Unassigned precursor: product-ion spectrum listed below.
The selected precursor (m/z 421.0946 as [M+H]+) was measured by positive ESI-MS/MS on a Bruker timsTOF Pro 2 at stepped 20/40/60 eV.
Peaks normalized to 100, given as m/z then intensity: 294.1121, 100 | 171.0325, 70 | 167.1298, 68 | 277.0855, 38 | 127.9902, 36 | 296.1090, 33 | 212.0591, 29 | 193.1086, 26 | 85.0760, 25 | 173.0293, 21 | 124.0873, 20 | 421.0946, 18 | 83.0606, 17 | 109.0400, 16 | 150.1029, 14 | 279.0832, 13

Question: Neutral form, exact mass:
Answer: 420.0868
Question: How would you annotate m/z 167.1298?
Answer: C8H15N4+
Question: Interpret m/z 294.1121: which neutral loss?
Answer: C5H2ClNO
Question: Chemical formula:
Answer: C18H18Cl2N6O2
Question: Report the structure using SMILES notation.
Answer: Cn1cc(C2CN(C(=O)c3cc(Cl)c[nH]3)CCN2C(=O)c2cc(Cl)c[nH]2)cn1
Question: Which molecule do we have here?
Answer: 1,4-bis(4-chloro-1H-pyrrole-2-carbonyl)-2-(1-methyl-1H-pyrazol-4-yl)piperazine
